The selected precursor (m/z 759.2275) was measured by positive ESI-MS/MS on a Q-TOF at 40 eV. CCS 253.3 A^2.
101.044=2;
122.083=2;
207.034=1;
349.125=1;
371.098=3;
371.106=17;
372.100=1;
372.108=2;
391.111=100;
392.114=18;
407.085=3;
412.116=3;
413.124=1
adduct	[2M+Na]+
formula	C17H21FN2O4S
smiles	COC1CS(=O)(=O)C2CN(C(=O)NC3CC3(F)c3ccccc3)CC12
